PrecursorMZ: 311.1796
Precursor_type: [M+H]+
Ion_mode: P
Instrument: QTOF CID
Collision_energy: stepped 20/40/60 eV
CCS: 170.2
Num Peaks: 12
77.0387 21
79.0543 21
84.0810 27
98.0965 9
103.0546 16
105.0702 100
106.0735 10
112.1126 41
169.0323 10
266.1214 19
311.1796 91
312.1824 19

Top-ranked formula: C16H26N2O2S
Exercise: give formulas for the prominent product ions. 266.1214 C14H20NO2S+, 169.0323 C8H9O2S+, 112.1126 C7H14N+, 105.0702 C8H9+, 103.0546 C8H7+, 84.0810 C5H10N+, 79.0543 C6H7+, 77.0387 C6H5+
double_bond_equivalents: 5
Please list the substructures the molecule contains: tertiary amine; sulfonamide; benzene ring
Give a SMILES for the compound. Cc1ccc(C)c(S(=O)(=O)N(C)CC2(N(C)C)CCC2)c1
